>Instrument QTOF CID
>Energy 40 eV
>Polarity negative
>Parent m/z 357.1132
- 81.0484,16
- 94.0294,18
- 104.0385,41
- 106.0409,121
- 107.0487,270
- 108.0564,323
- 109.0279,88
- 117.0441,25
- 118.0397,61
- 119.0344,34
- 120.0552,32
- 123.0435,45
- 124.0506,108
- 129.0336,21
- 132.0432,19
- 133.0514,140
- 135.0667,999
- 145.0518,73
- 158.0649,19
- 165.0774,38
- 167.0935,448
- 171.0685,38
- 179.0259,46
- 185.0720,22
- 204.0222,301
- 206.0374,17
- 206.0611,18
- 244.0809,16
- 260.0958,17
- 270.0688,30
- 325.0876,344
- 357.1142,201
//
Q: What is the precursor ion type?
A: [M-H]-
Q: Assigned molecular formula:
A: C18H19ClN4O2
Q: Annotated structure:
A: COC1CN(Cc2ccc(-c3ccccc3Cl)o2)CC1c1c[nH]nn1
